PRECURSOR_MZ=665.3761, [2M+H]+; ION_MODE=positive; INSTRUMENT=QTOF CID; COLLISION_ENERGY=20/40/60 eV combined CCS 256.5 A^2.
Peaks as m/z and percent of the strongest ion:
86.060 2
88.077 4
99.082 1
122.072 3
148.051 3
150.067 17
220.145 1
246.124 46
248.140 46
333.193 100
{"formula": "C17H24N4O3", "smiles": "CCC(C)Cc1nc(-c2cc(CN3CCOCC3)c[nH]c2=O)no1", "name": "3-[5-(2-methylbutyl)-1,2,4-oxadiazol-3-yl]-5-[(morpholin-4-yl)methyl]-1,2-dihydropyridin-2-one"}
